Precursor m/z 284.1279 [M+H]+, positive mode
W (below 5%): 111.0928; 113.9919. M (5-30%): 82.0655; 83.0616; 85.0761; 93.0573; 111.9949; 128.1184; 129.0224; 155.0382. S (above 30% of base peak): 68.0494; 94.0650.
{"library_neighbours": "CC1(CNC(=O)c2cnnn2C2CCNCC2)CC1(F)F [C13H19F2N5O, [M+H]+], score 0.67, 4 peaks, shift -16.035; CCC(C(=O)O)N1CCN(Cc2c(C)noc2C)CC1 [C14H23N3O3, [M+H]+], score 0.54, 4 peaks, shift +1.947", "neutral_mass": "283.1200", "candidate_formulas": "C17H17NO3 (-0.8 ppm), C8H19FN5O3P (-1.2 ppm), C12H18ClN5O (+2.2 ppm), C10H22NO6P (+7.6 ppm), C15H14FN5 (-9.5 ppm); 27 CHNOPSFCl formulas within 10 ppm", "formula": "C12H18ClN5O", "fragments": "155.0382 C7H8ClN2+, 129.0224 C5H6ClN2+, 128.1184 C6H14N3+, 111.9949 C5H3ClN+, 94.0650 C6H8N+, 85.0761 C4H9N2+, 82.0655 C5H8N+, 68.0494 C4H6N+", "smiles": "C1(N)CN(C(C)C(=O)Nc2ccc(Cl)cn2)CC1N", "name": "rac-N-(5-chloropyridin-2-yl)-2-[(3R,4R)-3,4-diaminopyrrolidin-1-yl]propanamide", "instrument": "Bruker timsTOF Pro 2", "collision_energy": "60 eV", "ccs": "164.7"}
